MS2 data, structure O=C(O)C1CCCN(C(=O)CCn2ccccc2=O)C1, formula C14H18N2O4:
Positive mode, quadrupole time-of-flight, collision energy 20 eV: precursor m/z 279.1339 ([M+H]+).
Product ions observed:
strong (>30%): 150.055 [C8H8NO2+] 166.087 [C9H12NO2+] 184.098 [C9H14NO3+]
medium (5-30%): 96.045 [C5H6NO+] 279.135 [C14H19N2O4+]
weak (<5%): 112.076 [C6H10NO+] 138.092 [C8H12NO+]
Ion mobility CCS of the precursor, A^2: 158.9
